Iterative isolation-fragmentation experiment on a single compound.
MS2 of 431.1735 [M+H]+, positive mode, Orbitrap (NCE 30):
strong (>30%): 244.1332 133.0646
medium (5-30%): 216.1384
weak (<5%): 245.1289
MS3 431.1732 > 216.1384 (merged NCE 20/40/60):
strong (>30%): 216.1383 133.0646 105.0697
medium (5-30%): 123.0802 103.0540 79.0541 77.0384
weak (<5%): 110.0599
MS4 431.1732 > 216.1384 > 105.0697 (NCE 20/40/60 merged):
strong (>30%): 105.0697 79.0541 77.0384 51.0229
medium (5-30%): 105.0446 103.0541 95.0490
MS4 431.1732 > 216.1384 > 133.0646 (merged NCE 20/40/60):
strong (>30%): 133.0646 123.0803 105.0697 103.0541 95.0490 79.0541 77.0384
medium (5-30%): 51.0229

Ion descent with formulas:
C23H28ClN2O4+ -(C9H10ClNO3)-> C14H18NO+ -(C6H9NO)-> C8H9+
C23H28ClN2O4+ -(C9H10ClNO3)-> C14H18NO+ -(C5H9N)-> C9H9O+
FORMULA: C23H27ClN2O4
SMILES: COc1cc(OC)c(NC(=O)C2CCCN(C(=O)c3cc(C)cc(C)c3)C2)cc1Cl
